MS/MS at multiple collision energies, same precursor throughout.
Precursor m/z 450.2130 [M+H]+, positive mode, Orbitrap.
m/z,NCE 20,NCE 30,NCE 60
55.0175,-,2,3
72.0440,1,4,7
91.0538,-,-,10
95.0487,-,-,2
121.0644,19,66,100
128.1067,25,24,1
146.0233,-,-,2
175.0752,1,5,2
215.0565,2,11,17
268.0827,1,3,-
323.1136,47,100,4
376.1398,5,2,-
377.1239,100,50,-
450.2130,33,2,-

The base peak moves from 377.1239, C20H17N4O4+, at the lowest energy to 121.0644, C8H9O+, at the highest.
{"fragments": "377.1239 C20H17N4O4+, 323.1136 C17H15N4O3+, 215.0565 C10H7N4O2+, 128.1067 C7H14NO+, 121.0644 C8H9O+", "formula": "C24H27N5O4", "smiles": "CCC(C)NC(=O)CCn1c(=O)c2ccccc2n2c(=O)n(Cc3cccc(OC)c3)nc12"}
